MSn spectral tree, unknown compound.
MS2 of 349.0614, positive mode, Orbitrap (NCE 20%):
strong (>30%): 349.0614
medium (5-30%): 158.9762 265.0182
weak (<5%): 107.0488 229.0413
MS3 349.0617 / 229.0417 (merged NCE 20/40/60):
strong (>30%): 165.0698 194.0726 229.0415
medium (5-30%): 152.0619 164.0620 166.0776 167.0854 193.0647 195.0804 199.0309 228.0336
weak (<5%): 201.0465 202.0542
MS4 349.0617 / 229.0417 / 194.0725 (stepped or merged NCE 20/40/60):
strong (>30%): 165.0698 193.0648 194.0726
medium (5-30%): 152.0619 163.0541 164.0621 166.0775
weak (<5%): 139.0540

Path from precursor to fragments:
C16H15Cl2N4O+, minus C2H5ClN4 gives C14H10ClO+, minus Cl gives C14H10O+
ADDUCT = [M+H]+
FORMULA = C16H14Cl2N4O
NAME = N-{3-[(2,4-dichlorobenzyl)oxy]benzyl}-1H-1,2,4-triazol-3-amine
SMILES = Clc1ccc(COc2cccc(CNc3ncn[nH]3)c2)c(Cl)c1
